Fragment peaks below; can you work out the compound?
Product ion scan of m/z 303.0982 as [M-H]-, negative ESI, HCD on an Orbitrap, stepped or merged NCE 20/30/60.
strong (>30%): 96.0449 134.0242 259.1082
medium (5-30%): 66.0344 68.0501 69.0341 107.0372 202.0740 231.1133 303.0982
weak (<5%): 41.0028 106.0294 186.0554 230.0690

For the [M-H]- case the neutral comes to 303.0982 + 1.0073 = 304.1055 Da.
For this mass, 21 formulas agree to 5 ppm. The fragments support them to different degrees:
C13H18F2N2O2S -0.8 ppm, 99%
C10H17ClN6O3 +1.3 ppm, 100%
C15H16N2O5 -1.5 ppm, 100%
C9H17N6O4P +1.9 ppm, 83%
C10H19F3N2O3S -4.5 ppm, 72%
Tie-break: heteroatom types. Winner C15H16N2O5 (-1.5 ppm, RDBE 9); runner-up C10H17ClN6O3 needs more element kinds.
Fragment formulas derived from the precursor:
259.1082 C14H15N2O3-, loss of carbon dioxide (CO2)
231.1133 C13H15N2O2-, loss of C2O3
230.0690 C12H10N2O3-, loss of C3H5O2
134.0242 C7H4NO2-, loss of C8H11NO3
107.0372 C6H5NO-, loss of C9H10NO4
96.0449 C5H6NO-, loss of C10H9NO4
68.0501 C4H6N-, loss of C11H9NO5
66.0344 C4H4N-, loss of C11H11NO5
41.0028 C2HO-, loss of C13H14N2O4
Bond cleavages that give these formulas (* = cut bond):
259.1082 *c1ncoc1CCC(=O)Nc1ccc(OCC)cc1
230.0690 *Oc1ccc(NC(=O)CCc2ocnc2*)cc1
134.0242 *Oc1ccc(NC(*)=O)cc1
107.0372 *Nc1ccc(O*)cc1
These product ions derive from CCOc1ccc(NC(=O)CCc2ocnc2C(=O)O)cc1, molecular formula C15H16N2O5.
